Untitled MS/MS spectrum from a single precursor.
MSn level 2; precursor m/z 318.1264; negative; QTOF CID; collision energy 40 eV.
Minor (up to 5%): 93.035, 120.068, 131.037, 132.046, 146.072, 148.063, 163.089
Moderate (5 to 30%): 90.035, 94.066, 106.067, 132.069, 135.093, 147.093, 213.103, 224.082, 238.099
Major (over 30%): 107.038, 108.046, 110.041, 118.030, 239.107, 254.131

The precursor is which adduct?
[M-H]-
Formula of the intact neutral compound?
C16H18FN3O3
Please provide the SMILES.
C(=O)(Nc1cc(C(=O)O)ccc1F)C(C)c1c(C)nn(C)c1C
